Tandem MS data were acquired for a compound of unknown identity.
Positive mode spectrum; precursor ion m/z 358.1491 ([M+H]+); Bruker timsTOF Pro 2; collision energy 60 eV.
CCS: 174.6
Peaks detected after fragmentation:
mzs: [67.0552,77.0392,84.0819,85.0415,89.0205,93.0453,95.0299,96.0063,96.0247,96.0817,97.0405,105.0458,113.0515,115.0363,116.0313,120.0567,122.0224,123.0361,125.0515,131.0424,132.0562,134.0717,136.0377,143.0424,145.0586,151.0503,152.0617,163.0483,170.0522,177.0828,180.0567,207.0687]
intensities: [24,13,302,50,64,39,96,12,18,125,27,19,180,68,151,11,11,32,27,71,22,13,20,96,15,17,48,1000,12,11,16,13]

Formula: C15H18F3N5O2
Groups: amide, pyrazole, trifluoromethyl
Name: 2-[4-methyl-3-(trifluoromethyl)-1H-pyrazol-1-yl]-N-[(1S,2R)-2-(1H-pyrazol-4-yloxy)cyclopentyl]acetamide
Smiles: Cc1cn(CC(=O)NC2CCCC2Oc2cn[nH]c2)nc1C(F)(F)F
